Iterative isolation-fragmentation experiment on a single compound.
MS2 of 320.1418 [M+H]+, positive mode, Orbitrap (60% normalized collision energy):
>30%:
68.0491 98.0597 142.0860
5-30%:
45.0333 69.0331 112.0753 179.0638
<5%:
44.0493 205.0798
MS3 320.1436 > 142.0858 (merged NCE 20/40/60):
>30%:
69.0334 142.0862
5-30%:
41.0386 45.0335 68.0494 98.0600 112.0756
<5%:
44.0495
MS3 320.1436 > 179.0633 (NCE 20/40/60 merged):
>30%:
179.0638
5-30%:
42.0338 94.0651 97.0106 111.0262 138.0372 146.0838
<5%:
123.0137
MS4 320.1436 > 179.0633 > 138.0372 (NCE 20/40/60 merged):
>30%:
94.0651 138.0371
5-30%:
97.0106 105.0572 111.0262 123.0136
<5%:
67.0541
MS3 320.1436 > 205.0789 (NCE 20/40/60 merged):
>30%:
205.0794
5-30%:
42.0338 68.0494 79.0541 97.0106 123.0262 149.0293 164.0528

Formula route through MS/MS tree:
C16H22N3O2S+ -(C9H10N2S)-> C7H12NO2+
C16H22N3O2S+ -(C7H11NO2)-> C9H11N2S+ -(C2H3N)-> C7H8NS+
C16H22N3O2S+ -(C5H9NO2)-> C11H13N2S+
What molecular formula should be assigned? C16H21N3O2S
Assigned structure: Cc1nn(CCNC(=O)C2CCOC2)c(C)c1-c1cccs1
Title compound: N-{2-[3,5-dimethyl-4-(thiophen-2-yl)-1H-pyrazol-1-yl]ethyl}oxolane-3-carboxamide
